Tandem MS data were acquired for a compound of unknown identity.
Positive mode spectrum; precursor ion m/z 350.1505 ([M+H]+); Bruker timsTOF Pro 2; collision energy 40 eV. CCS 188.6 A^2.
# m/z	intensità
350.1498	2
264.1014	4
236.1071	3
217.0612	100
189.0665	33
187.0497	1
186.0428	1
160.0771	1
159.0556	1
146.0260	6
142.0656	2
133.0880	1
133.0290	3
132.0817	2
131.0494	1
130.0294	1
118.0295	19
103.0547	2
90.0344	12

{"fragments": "236.1071 C16H14NO+, 217.0612 C11H9N2O3+, 189.0665 C10H9N2O2+, 118.0295 C7H4NO+, 90.0344 C6H4N+", "formula": "C20H19N3O3", "smiles": "COCc1nnc(-c2cccc(C(=O)N3CCc4ccc(C)cc43)c2)o1"}
